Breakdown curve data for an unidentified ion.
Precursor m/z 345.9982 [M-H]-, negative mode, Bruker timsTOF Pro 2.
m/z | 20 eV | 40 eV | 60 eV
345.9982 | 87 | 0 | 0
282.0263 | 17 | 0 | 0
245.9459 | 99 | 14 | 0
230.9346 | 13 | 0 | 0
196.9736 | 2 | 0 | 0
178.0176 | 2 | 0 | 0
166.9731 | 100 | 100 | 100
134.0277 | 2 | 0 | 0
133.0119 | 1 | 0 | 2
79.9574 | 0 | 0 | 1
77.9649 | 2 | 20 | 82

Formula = C13H14ClNO4S2
Smiles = CCCC(NS(=O)(=O)c1sc2ccccc2c1Cl)C(=O)O
Name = 2-(3-chloro-1-benzothiophene-2-sulfonamido)pentanoic acid
